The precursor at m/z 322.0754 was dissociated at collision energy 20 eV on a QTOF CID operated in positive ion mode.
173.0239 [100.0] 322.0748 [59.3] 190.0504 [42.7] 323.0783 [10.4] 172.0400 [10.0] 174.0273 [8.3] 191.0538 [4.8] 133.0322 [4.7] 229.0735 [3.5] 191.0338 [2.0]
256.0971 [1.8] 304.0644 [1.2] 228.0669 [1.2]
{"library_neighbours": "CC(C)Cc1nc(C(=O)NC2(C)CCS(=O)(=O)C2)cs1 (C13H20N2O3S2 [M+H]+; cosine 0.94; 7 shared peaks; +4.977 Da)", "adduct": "[M+H]+", "formula": "C15H15NO5S", "fragments": "190.0504 C10H8NO3+; 173.0239 C10H5O3+; 172.0400 C10H6NO2+", "smiles": "CC1(NC(=O)c2cc3ccccc3oc2=O)CCS(=O)(=O)C1"}
